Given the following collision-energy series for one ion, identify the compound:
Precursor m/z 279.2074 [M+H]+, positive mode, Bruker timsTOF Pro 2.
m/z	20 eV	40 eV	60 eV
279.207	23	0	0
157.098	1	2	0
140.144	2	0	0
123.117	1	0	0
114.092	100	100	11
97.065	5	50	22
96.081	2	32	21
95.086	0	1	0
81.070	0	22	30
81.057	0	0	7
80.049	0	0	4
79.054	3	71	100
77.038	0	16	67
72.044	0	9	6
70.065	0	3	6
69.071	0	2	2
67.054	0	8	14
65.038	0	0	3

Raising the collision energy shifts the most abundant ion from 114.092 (C6H12NO+) to 79.054 (C6H7+).
1. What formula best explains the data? C16H26N2O2
2. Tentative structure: O=C(NC1CCCC(C2CC2)C1)NC1CC2CCC1O2
